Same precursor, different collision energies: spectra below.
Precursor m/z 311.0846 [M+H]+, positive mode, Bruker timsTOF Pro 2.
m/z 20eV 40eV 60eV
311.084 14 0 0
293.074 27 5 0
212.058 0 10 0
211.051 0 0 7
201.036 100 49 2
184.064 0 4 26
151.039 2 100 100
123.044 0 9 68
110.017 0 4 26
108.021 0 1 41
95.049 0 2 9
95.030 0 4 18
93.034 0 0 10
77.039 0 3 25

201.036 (C9H7F2O3+) rules the low-energy spectrum, and 151.039 (C8H7O3+) rules the high-energy one.
FRAGMENTS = 293.074 C14H11F2N2O3+, 201.036 C9H7F2O3+, 184.064 C11H8N2O+, 151.039 C8H7O3+, 123.044 C7H7O2+
FORMULA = C14H12F2N2O4
SMILES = COc1cc(C(=O)Nc2cnccc2O)ccc1OC(F)F
